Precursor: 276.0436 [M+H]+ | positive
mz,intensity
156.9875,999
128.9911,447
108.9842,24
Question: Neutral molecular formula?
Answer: C11H11ClFNO4
Question: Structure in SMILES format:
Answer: C(C)(O)(CNC(=O)c1ccc(F)c(Cl)c1)C(=O)O
Question: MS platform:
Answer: Bruker timsTOF Pro 2
Question: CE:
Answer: 40 eV
Question: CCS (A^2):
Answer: 158.0
